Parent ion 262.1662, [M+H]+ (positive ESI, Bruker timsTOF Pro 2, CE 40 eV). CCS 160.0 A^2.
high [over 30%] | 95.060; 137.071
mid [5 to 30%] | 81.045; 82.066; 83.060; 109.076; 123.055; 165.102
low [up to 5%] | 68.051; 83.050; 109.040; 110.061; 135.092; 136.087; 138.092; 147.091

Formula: C13H19N5O
Fragments: 165.102 C9H13N2O+, 137.071 C7H9N2O+, 123.055 C6H7N2O+, 109.076 C6H9N2+, 95.060 C5H7N2+, 83.060 C4H7N2+, 82.066 C5H8N+, 81.045 C4H5N2+
Smiles: c1c[nH]nc1CNC1CCCOC1c1cnn(C)c1
Name: (2R,3S)-2-(1-methyl-1H-pyrazol-4-yl)-N-[(1H-pyrazol-3-yl)methyl]oxan-3-amine
